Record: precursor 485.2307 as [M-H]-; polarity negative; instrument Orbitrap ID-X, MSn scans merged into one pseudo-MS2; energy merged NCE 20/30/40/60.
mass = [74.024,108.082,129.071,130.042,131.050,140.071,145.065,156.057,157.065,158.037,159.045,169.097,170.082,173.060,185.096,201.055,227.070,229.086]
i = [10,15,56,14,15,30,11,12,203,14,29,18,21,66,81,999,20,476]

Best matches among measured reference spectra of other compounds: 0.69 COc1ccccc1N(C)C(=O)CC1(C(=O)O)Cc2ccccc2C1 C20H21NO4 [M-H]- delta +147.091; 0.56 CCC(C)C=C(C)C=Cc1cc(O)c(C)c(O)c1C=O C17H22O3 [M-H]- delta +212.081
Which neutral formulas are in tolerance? C26H38Cl2F2N2 (-0.1 ppm), C26H34N2O7 (+2.8 ppm), C23H38ClF3O5 (+4.1 ppm); 99 CHNOPSFCl formulas within 5 ppm
Molecular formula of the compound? C26H34N2O7
How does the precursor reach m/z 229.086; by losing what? C12H20N2O4
Any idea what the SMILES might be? Cc1c(OCC(=O)NC(CC(C)C)C(=O)NCCCC(=O)O)ccc2c3c(c(=O)oc12)CCCC3
Assigned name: EiM07-17383
